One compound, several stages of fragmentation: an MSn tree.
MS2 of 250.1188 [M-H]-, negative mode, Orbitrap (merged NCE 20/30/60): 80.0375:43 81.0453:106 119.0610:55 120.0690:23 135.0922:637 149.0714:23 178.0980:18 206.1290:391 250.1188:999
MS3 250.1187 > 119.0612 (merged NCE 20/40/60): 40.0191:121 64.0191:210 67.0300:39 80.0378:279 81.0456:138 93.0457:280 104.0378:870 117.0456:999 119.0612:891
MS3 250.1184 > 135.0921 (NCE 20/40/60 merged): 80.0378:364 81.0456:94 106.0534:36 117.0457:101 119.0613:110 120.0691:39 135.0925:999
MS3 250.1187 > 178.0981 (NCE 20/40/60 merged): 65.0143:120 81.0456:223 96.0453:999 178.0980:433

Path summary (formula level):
C12H16N3O3- -(C5H9NO3)-> C7H7N2-
C12H16N3O3- -(C4H5NO3)-> C8H11N2-
C12H16N3O3- -(C3H4O2)-> C9H12N3O-
FORMULA	C12H17N3O3
SMILES	CCN1C(=O)CCC(C(=O)O)C1c1nccn1C
